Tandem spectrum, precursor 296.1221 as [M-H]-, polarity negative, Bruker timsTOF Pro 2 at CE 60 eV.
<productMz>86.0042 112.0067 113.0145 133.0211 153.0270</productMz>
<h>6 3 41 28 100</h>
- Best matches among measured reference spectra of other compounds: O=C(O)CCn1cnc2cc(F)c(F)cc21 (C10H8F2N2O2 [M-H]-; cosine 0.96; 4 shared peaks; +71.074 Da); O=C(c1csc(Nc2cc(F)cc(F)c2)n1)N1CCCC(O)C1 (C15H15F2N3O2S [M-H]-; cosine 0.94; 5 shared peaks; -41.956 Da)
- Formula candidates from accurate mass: C14H17F2N3O2 (+1.7 ppm), C19H20ClN (+3.2 ppm), C14H20FN3OS (-5.8 ppm); 24 CHNOPSFCl formulas within 10 ppm
- Give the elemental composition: C14H17F2N3O2
- Fragment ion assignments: 153.0270 C7H3F2N2-; 133.0211 C7H2FN2-; 113.0145 C7HN2-
- Structure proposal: CCONC(=O)C(C(C)C)n1cnc2cc(F)c(F)cc21
- What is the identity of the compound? 2-(5,6-difluoro-1H-1,3-benzodiazol-1-yl)-N-ethoxy-3-methylbutanamide
